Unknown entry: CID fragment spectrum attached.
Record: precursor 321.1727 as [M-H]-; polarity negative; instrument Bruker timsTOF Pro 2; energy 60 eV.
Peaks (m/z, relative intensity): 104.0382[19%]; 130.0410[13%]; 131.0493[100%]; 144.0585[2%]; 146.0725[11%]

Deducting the [M-H]- adduct from the precursor gives 321.1727 + 1.0073 = 322.1800 Da.
Of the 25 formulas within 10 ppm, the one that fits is C19H22N4O (+1.9 ppm, RDBE 11).
Product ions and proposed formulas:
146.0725 C8H8N3-, loss of C11H13NO
130.0410 C7H4N3-, loss of C12H17NO
104.0382 C6H4N2-, loss of C13H17N2O
Product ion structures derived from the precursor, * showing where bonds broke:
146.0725 *c1c[nH]cc1-c1cnn(C)c1
130.0410 *c1c[nH]cc1-c1cnn(*)c1
Answer: 4-(1-methyl-1H-pyrazol-4-yl)-N-{[4-(propan-2-yl)phenyl]methyl}-1H-pyrrole-3-carboxamide; C19H22N4O; N(Cc1ccc(C(C)C)cc1)C(=O)c1c[nH]cc1-c1cnn(C)c1
